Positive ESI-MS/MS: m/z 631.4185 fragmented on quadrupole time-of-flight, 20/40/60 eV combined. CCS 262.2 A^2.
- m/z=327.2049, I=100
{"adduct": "[2M+Na]+", "formula": "C18H28N2O2"}
